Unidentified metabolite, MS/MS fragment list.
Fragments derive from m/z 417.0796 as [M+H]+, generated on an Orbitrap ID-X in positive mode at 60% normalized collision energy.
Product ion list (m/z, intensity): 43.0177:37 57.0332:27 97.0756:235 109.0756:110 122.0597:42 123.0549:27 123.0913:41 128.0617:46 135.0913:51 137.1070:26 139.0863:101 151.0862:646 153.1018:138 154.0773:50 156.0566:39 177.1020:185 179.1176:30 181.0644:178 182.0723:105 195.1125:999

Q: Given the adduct [M+H]+, what is the neutral mass? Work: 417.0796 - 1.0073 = 416.0723 Da.
Elemental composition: C20H21BrN2O3, -3.0 ppm, RDBE 11.
Interpreting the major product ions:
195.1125 C10H15N2O2+, loss of C10H7BrO
181.0644 C13H9O+, loss of C7H13BrN2O2
177.1020 C10H13N2O+, loss of C10H9BrO2
151.0862 C8H11N2O+, loss of C12H11BrO2
97.0756 C5H9N2+, loss of C15H13BrO3
Fragment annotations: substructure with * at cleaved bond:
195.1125 *CC(O)Cn1nc(C)c(C(C)=O)c1C
177.1020 *CC(*)Cn1nc(C)c(C(C)=O)c1C
151.0862 *Cn1nc(C)c(C(C)=O)c1C
97.0756 *c1c(C)nn(*)c1C
The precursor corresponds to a C20H21BrN2O3 species with structure CC(=O)c1c(C)nn(CC(O)COc2ccc3cc(Br)ccc3c2)c1C.
